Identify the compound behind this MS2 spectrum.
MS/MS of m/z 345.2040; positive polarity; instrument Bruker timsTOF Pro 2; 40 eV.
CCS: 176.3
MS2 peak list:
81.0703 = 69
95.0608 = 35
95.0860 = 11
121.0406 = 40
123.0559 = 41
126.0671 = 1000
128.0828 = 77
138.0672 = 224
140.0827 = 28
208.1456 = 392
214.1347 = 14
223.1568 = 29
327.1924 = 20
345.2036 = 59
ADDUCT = [M+H]+
NEUTRAL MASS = 344.1961
FORMULA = C17H24N6O2
GROUPS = amide
SMILES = Cc1cc(C(=O)NC2CCCCC2Cc2nn(C)c(=O)n2C)cnn1
